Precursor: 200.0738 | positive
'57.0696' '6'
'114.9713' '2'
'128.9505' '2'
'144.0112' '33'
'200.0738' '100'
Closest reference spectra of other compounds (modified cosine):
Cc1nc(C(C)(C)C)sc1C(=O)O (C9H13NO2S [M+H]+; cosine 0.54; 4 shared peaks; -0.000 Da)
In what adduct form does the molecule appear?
[M+H]+
Provide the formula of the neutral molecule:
C9H13NO2S
PRECURSOR_FORMULA:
C9H14NO2S+
Any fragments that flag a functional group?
57.0696 = butyl cation
rdbe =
4
Structure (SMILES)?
CC(C)(C)Cc1ncc(C(=O)O)s1
Which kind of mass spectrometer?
Orbitrap ID-X
CE:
20% (normalized)
